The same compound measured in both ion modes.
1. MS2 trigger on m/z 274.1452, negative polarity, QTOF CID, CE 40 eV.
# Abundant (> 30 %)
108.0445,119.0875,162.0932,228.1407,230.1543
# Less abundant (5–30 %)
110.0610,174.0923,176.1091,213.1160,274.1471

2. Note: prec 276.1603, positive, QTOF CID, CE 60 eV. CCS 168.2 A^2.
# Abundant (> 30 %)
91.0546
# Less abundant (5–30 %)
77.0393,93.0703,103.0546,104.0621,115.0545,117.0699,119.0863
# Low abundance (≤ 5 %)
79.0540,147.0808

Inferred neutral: 275.1525 from 274.1452 as [M-H]-; 275.1530 from 276.1603 as [M+H]+
1. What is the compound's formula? C16H21NO3
2. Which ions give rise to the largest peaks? from the [M+H]+ precursor, 119.0863 C9H11+, 117.0699 C9H9+, 104.0621 C8H8+, 91.0546 C7H7+, 77.0393 C6H5+
3. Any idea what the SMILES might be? CC(C)c1cccc(C(=O)N2CCC(C(=O)O)CC2)c1
